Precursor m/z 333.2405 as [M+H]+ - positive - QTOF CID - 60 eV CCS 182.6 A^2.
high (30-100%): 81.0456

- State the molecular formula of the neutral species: C17H28N6O
- Suggested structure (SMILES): Cn1cnnc1CC1(O)CCCN(Cc2cnn(C(C)(C)C)c2)C1
